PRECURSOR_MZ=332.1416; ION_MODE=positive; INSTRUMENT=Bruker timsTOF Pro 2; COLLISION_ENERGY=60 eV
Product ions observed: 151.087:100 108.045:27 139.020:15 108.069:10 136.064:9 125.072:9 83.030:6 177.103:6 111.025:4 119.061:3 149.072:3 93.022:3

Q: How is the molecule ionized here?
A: [M+H]+
Q: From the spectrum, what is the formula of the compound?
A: C17H18FN3O3
Q: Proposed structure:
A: COc1ccnc(N2CCN(C(=O)c3ccc(F)cc3O)CC2)c1
